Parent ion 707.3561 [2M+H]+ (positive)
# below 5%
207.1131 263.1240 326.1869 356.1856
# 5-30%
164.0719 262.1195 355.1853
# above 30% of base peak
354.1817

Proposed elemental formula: C20H23N3O3
Structure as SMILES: Cc1ccccc1C1C(=O)NCCN1C(=O)c1cc(O)nc(C(C)C)c1
Instrument: Bruker timsTOF Pro 2
Which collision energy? 40 eV
Collision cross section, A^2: 250.2
